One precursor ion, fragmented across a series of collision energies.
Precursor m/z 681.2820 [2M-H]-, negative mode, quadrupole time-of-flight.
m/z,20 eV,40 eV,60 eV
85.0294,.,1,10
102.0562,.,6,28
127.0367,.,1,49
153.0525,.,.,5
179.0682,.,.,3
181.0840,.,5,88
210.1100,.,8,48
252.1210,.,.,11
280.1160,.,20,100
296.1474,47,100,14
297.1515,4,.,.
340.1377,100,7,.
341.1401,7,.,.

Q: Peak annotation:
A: 280.1160 C15H16F2NO2-, 252.1210 C14H16F2NO-, 210.1100 C12H14F2N-, 181.0840 C11H11F2-, 127.0367 C7H5F2-, 102.0562 C4H8NO2-, 85.0294 C4H5O2-
Q: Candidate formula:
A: C17H21F2NO4
Q: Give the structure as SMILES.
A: COC(C)(C(=O)O)C(=O)N1CCC(Cc2ccc(F)c(F)c2)CC1
